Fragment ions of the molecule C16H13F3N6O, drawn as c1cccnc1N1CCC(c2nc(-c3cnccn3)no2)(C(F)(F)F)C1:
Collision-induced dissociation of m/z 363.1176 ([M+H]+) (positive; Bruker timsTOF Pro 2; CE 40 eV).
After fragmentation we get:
Abundant (30-100%): m/z 137.0216 / 195.0737 / 215.0801 [C10H10F3N2+] / 243.0751
Less abundant (5-30%): m/z 106.0408 / 109.0267 [C4H4F3+] / 175.0676 / 213.0642 [C10H8F3N2+]
CCS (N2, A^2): 172.8
